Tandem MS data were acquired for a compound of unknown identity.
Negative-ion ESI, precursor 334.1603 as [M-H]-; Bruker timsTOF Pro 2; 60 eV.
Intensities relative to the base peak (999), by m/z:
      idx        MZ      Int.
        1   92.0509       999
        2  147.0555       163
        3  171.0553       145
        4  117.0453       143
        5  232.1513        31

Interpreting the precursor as [M-H]- gives M = 334.1603 + 1.0073, i.e. 335.1676 Da.
Formula: C17H25N3O2S, +2.5 ppm, RDBE 7 (one of 37 candidates at 10 ppm).
Diagnostic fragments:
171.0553 C10H7N2O-, loss of C7H17NOS
147.0555 C8H7N2O-, loss of C9H17NOS
117.0453 C7H5N2-, loss of C10H19NO2S
92.0509 C6H6N-, loss of C11H18N2O2S
Substructure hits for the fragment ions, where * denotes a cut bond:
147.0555 *CNC(=O)c1ccc(N*)cc1
92.0509 *Nc1ccc(*)cc1
Best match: N(C(=O)C(C)SC)c1ccc(C(=O)NCCN2CCCC2)cc1 [C17H25N3O2S]
